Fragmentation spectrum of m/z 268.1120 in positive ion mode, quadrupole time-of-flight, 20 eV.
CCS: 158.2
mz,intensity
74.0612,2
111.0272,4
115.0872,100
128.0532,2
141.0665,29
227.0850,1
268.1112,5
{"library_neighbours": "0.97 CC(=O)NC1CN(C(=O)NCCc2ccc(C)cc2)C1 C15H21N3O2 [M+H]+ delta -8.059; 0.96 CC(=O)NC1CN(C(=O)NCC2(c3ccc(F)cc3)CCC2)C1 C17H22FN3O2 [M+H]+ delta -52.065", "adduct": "[M+H]+", "neutral_mass": "267.1041", "candidate_formulas": "C20H13N (-0.3 ppm), C12H17N3O2S (+2.2 ppm), C17H14FNO (-4.6 ppm), C7H18ClN7S (+5.4 ppm); 19 CHNOPSFCl formulas within 10 ppm", "formula": "C12H17N3O2S", "fragments": "141.0665 C6H9N2O2+, 115.0872 C5H11N2O+, 111.0272 C6H7S+", "smiles": "CC(=O)NC1CN(C(=O)NCCc2ccsc2)C1"}
